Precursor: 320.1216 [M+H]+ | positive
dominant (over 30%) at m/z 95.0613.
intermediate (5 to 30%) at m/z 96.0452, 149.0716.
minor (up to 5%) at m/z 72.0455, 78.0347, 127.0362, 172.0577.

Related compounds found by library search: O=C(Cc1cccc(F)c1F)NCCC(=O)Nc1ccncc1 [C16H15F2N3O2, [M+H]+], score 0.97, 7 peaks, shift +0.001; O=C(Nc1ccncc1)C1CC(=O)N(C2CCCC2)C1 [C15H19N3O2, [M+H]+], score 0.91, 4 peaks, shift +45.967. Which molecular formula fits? C16H15F2N3O2. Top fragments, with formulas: 172.0577 C8H8F2NO+; 127.0362 C7H5F2+. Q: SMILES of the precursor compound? O=C(Cc1c(F)cccc1F)NCCC(=O)Nc1ccncc1. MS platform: Bruker timsTOF Pro 2. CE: 40 eV. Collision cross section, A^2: 175.7.
